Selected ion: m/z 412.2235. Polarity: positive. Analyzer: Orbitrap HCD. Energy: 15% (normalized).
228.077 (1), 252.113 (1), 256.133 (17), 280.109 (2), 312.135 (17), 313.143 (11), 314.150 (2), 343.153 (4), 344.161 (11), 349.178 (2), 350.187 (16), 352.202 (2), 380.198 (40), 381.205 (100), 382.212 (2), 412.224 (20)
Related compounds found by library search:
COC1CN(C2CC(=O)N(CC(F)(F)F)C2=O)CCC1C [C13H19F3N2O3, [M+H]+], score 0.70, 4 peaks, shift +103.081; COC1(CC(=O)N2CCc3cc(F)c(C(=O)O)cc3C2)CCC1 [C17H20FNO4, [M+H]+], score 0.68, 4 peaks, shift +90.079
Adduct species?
[M+H]+
Give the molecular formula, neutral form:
C23H29N3O4
Into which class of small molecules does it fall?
Indoles and derivatives / Pyridoindoles
Substructures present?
lactam; methoxy; aniline nitrogen; benzene ring
Deduced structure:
C=CC(C)(C)C12C=C(OC)C(=O)N3C(C(C)C)C(=O)NC31N(OC)c1ccccc12
